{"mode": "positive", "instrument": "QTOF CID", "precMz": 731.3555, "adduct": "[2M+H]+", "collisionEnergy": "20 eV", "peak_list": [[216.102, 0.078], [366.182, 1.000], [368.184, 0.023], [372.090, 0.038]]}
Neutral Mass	365.1739
Formula	C21H23N3O3
Fragments	366.182 C21H24N3O3+, 216.102 C13H14NO2+
Groups	amide; benzene ring; pyrrolidine
Smiles	NC(=O)c1ccc(CNC(=O)C2CCCN2C(=O)Cc2ccccc2)cc1
Name	N-[(4-carbamoylphenyl)methyl]-1-(2-phenylacetyl)pyrrolidine-2-carboxamide
